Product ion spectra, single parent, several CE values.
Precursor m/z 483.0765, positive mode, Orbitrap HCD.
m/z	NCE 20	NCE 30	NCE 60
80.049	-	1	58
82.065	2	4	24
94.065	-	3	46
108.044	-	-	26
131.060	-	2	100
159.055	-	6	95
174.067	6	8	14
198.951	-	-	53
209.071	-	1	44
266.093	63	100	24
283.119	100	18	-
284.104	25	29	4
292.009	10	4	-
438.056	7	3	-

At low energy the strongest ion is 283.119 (C15H15N4O2+), but at high energy 131.060 (C8H7N2+) outgrows it.
{"adduct": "[M+H]+", "fragments": "292.009 C12H11BrN3O+; 283.119 C15H15N4O2+; 266.093 C15H12N3O2+; 209.071 C13H9N2O+; 198.951 C6H4BrN2O+; 174.067 C9H8N3O+; 159.055 C9H7N2O+; 131.060 C8H7N2+", "formula": "C21H19BrN6O3", "class": "Amino acids, peptides, and analogues", "smiles": "NC(=O)c1nn(CC(=O)N2C(C(=O)Nc3cccc(Br)n3)CC3CC32)c2ccccc12", "name": "Complement factor D-IN-1"}
